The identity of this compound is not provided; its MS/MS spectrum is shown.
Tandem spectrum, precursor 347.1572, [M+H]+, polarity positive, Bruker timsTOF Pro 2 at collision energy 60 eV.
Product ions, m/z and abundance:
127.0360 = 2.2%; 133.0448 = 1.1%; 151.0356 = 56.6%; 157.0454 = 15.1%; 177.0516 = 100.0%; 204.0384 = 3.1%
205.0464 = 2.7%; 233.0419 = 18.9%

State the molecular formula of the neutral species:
C19H20F2N2O2
Anyone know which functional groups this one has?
amide, secondary amine, benzene ring, piperidine, aryl fluoride
Translate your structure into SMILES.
C1CC(NC)CCN1C(=O)c1ccc(Oc2ccc(F)cc2F)cc1
